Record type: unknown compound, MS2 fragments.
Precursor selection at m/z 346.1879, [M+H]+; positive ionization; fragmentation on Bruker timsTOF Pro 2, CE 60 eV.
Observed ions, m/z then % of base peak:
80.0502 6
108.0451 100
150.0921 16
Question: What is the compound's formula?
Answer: C17H23N5O3
Question: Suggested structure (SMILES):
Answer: Cc1c(C(=O)N2CC3COCC3(c3nnc(N)o3)C2)ccn1C(C)C
